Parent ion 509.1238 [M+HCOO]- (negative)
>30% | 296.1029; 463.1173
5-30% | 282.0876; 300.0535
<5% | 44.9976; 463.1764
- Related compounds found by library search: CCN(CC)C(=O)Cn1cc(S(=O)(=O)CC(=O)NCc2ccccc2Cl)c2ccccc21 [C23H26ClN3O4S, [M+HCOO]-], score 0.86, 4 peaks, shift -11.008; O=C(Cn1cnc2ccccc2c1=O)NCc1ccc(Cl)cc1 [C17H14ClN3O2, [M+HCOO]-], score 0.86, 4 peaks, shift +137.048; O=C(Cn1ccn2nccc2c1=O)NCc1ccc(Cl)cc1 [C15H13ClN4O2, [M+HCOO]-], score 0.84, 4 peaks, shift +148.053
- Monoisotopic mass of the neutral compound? 464.1251
- Elemental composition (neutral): C24H21ClN4O4
- Assign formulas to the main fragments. 463.1173 C24H20ClN4O4-; 282.0876 C15H12N3O3-
- Which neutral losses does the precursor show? CH2O2 (formic acid from the adduct) to 463.1173
- Please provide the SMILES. COc1ccc(Cn2c(=O)c3ncccc3n(CC(=O)NCc3ccccc3Cl)c2=O)cc1
- Which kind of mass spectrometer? Orbitrap ID-X
- Collision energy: NCE 20
